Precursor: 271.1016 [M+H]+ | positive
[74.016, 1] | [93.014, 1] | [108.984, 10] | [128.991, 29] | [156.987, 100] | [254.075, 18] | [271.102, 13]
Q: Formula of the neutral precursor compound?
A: C13H16ClFN2O
Q: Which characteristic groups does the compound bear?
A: amide; primary amine; benzene ring; piperidine; aryl fluoride; aryl chloride
Q: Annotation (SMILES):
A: c1c(Cl)ccc(C(=O)N2CCC(CN)CC2)c1F
Q: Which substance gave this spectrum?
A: 1-[1-(4-chloro-2-fluorobenzoyl)piperidin-4-yl]methanamine
Q: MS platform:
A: Bruker timsTOF Pro 2
Q: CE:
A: 20/40/60 eV combined
Q: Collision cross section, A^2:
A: 159.8
